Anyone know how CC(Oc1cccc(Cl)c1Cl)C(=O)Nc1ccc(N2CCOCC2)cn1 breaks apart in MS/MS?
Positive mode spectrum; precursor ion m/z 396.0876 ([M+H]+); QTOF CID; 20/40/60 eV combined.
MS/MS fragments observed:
# >30%
121.064 179.106 206.129 396.089
# 5-30%
120.056 122.084 178.098 206.093 234.124 235.132
# <5%
163.087 164.093
Collision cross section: 195.8
